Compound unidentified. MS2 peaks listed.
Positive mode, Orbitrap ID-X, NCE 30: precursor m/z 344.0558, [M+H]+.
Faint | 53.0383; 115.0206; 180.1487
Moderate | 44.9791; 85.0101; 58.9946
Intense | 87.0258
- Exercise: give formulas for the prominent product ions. 87.0258 C4H7S+; 85.0101 C4H5S+; 44.9791 CHS+
- What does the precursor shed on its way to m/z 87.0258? C11H6F3NO3
- What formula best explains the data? C15H12F3NO3S
- Functional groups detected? amide; thioether; benzene ring; trifluoromethyl
- Write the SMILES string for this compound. CSC1(C(=O)Nc2ccc3oc(C(F)(F)F)cc(=O)c3c2)CC1
